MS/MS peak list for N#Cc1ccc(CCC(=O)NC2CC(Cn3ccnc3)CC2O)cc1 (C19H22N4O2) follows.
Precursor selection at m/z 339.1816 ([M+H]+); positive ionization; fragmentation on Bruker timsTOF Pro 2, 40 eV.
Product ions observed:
s > 30 % | 96.0816 [C6H10N+] / 130.0661 [C9H8N+]
m 5–30 % | 69.0456 [C3H5N2+] / 77.0395 [C6H5+] / 79.0551 [C6H7+] / 81.0580 [C5H7N+] / 97.0656 [C6H9O+] / 114.0923 [C6H12NO+] / 116.0504 [C8H6N+] / 175.0877 [C10H11N2O+] / 271.1456 [C16H19N2O2+] / 339.1820 [C19H23N4O2+]
